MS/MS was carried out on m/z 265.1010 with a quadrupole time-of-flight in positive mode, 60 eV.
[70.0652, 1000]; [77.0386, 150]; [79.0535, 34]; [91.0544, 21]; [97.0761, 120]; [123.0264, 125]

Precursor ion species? [M+H]+. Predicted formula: C13H16N2O2S. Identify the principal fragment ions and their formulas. 123.0264 C7H7S+; 97.0761 C5H9N2+; 79.0535 C6H7+; 77.0386 C6H5+; 70.0652 C4H8N+. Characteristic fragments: 77.0386 = phenyl. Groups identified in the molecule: amide, lactam, thioether, benzene ring. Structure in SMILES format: C1(NC(=O)CSc2ccccc2)CCCNC1=O.
